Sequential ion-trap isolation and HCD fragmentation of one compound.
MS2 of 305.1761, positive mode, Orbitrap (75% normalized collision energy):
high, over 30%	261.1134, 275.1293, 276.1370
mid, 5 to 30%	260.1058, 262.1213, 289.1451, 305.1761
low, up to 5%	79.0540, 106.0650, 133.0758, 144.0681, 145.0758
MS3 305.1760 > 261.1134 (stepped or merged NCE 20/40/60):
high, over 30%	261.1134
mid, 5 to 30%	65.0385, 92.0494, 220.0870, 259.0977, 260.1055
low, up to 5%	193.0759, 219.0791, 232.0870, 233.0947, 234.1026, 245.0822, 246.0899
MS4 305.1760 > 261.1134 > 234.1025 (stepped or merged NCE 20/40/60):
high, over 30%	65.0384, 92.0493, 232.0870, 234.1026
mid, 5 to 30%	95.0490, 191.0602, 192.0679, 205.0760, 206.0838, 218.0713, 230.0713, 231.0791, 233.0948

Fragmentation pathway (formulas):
C19H21N4+ -(C3H8)-> C16H13N4+ -(CHN)-> C15H12N3+
Note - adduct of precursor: [M+H]+
What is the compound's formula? C19H20N4
Compound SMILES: CCCc1nc2c(C)cc(-c3nc4ccccc4n3C)cc2[nH]1
